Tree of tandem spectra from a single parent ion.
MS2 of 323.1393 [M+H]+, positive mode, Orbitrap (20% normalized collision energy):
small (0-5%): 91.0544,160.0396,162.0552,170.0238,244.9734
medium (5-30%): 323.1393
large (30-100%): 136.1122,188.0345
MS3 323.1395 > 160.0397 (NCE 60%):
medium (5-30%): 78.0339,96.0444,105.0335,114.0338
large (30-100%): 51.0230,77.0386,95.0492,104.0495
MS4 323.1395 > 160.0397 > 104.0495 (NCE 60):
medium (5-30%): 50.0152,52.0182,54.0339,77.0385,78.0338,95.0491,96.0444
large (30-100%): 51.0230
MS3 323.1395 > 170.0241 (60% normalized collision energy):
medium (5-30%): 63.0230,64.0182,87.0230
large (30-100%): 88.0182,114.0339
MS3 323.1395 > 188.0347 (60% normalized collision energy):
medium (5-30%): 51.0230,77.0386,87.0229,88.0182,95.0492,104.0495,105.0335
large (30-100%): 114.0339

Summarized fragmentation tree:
C19H19N2O3+ -(C10H13NO)-> C9H6NO2+ -(C2O2)-> C7H6N+
C19H19N2O3+ -(C9H15NO)-> C10H4NO2+
C19H19N2O3+ -(C9H13N)-> C10H6NO3+
1. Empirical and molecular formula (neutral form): C19H18N2O3
2. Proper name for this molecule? TYRPHOSTIN AG 555
3. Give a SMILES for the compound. N#CC(=Cc1ccc(O)c(O)c1)C(=O)NCCCc1ccccc1
